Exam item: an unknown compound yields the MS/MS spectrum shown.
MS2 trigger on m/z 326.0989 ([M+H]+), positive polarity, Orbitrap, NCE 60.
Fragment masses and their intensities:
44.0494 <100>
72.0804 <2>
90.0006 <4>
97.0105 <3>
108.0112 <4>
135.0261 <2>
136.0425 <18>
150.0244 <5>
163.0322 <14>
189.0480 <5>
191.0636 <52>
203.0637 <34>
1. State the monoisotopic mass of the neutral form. 325.0919
2. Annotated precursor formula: C14H20N3O2S2+
3. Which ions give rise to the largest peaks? 203.0637 C11H11N2S+, 191.0636 C10H11N2S+, 189.0480 C10H9N2S+, 163.0322 C8H7N2S+, 150.0244 C7H6N2S+, 136.0425 C4H10NO2S+, 108.0112 C2H6NO2S+, 44.0494 C2H6N+
4. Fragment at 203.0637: C11H11N2S+
5. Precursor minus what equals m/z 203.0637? C3H9NO2S
6. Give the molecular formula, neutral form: C14H19N3O2S2
7. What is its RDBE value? 7
8. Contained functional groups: sulfonamide; thiophene; pyrazole
9. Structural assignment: CCS(=O)(=O)NCCn1nc(-c2ccsc2)cc1C1CC1
